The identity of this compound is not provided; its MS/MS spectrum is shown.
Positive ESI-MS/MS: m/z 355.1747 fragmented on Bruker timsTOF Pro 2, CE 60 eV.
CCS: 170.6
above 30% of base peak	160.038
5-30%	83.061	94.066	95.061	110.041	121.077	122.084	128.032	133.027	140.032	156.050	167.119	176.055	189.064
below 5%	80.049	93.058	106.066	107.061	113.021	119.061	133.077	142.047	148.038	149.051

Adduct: [M+H]+. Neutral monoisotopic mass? 354.1667. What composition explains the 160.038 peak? C7H5F3N+. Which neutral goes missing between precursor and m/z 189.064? C9H14N2O. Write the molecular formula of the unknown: C17H21F3N4O. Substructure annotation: secondary amine, pyridine, pyrazole, trifluoromethyl. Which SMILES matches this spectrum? Cn1nccc1C1OCCCC1CNCc1ccnc(C(F)(F)F)c1.
